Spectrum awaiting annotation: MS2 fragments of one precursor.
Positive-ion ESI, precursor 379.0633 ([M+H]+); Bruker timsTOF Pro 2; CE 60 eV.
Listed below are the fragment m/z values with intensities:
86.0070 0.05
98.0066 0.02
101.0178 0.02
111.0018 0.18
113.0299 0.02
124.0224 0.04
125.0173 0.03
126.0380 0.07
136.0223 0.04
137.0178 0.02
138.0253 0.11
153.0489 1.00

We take [M+H]+, so the intact neutral weighs 379.0633 - 1.0073 = 378.0560 Da.
formula_candidates=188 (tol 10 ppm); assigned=C16H15ClN4O3S; error=+1.8 ppm; rdbe=11
Fragment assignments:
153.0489 C7H9N2S+, loss of C9H7ClN2O3
138.0253 C6H6N2S+, loss of C10H10ClN2O3
136.0223 C7H6NS+, loss of C9H10ClN3O3
126.0380 C6H8NS+, loss of C10H8ClN3O3
125.0173 C5H5N2S+, loss of C11H11ClN2O3
124.0224 C6H6NS+, loss of C10H10ClN3O3
111.0018 C4H3N2S+, loss of C12H13ClN2O3
86.0070 C3H4NS+, loss of C13H12ClN3O3
Matched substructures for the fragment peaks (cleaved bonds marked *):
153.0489 *C1CCCN1c1nccs1
138.0253 *CCCN(*)c1nccs1
125.0173 *CCN(*)c1nccs1
111.0018 *CN(*)c1nccs1
Compound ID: N-(6-chloro-3-oxo-3,4-dihydro-2H-1,4-benzoxazin-8-yl)-1-(1,3-thiazol-2-yl)pyrrolidine-2-carboxamide; molecular formula C16H15ClN4O3S; SMILES O=C1COc2c(cc(Cl)cc2NC(=O)C2CCCN2c2nccs2)N1
